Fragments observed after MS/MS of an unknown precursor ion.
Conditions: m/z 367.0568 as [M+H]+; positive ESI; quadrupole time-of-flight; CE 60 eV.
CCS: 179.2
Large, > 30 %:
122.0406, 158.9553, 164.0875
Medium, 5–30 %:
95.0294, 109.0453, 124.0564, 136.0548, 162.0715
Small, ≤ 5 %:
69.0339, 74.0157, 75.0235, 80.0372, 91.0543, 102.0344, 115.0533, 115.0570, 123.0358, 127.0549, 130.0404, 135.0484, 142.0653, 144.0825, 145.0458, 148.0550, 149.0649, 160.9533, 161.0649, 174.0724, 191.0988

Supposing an [M+H]+ ion, M works out to 367.0568 - 1.0073 = 366.0495 Da.
Elemental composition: C15H16BrFN4O, +1.0 ppm, RDBE 9.
Identify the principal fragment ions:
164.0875 C10H11FN+, loss of C5H6BrN3O
162.0715 C10H9FN+, loss of C5H8BrN3O
158.9553 C4H4BrN2+, loss of C11H13FN2O
122.0406 C7H5FN+, loss of C8H12BrN3O
95.0294 C6H4F+, loss of C9H13BrN4O
Final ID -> O=C(NCc1[nH]ncc1Br)C1CCN(c2ccccc2F)C1 | C15H16BrFN4O
